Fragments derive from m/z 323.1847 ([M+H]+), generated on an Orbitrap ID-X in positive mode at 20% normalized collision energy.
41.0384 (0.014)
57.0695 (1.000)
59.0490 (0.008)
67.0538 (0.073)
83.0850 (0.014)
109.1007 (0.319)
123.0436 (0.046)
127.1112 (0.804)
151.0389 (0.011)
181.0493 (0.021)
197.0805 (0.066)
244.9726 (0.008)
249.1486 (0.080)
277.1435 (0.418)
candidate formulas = C12H27N4O4P (+1.3 ppm), C18H26O5 (-1.9 ppm), C14H22F4N4 (-2.0 ppm); 11 CHNOPSFCl formulas within 5 ppm
formula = C18H26O5
precursor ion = C18H27O5+
diagnostic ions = 57.0695 = butyl cation
groups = ester; ketone; phenol; benzene ring
smiles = CCCCCCCC(=O)c1c(O)cc(O)cc1CC(=O)OCC
name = Cytosporone b
main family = Diaporthaceae
